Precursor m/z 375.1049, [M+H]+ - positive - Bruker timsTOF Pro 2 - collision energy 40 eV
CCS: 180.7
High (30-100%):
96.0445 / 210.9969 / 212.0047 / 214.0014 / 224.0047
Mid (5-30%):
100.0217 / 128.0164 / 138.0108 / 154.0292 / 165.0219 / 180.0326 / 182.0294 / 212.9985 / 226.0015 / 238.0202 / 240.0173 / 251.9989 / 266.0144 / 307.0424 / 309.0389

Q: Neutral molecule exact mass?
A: 374.0968
Q: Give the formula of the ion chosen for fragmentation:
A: C18H20ClN4OS+
Q: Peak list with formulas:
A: 224.0047 C9H7ClN3S+, 212.0047 C8H7ClN3S+, 96.0445 C5H6NO+
Q: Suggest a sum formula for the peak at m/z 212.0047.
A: C8H7ClN3S+
Q: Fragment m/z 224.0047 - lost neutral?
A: C9H13NO
Q: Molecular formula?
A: C18H19ClN4OS
Q: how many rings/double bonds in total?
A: 11
Q: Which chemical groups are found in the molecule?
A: thioether; benzene ring; aryl chloride
Q: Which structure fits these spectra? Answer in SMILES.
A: Cc1cc(CSc2nnc(-c3ccccc3Cl)n2C2CCCC2)on1
